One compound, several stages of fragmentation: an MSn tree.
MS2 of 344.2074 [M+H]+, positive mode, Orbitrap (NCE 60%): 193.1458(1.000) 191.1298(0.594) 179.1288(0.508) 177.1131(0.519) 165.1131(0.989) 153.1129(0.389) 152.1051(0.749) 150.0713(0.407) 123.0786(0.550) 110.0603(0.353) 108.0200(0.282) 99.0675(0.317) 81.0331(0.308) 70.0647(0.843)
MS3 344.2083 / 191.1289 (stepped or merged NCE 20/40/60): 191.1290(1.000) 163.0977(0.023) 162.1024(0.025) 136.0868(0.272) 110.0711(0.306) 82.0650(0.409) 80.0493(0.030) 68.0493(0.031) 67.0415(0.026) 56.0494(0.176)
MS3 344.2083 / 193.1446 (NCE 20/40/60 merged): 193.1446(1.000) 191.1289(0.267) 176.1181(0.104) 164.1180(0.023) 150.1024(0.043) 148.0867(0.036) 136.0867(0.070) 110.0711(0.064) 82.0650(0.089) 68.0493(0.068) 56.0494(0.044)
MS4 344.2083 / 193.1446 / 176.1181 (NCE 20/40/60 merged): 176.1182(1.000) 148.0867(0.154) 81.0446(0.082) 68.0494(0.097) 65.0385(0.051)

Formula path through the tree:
C18H26N5O2+, minus C8H11NO2 gives C10H15N4+
C18H26N5O2+, minus C8H9NO2 gives C10H17N4+, minus H3N gives C10H14N3+
{"formula": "C18H25N5O2", "smiles": "Cc1noc(C)c1CCC(=O)N1CCC(c2nc(C3CC3)n[nH]2)CC1", "name": "1-[4-(5-CYCLOPROPYL-4H-1,2,4-TRIAZOL-3-YL)PIPERIDIN-1-YL]-3-(3,5-DIMETHYL-1,2-OXAZOL-4-YL)PROPAN-1-ONE"}
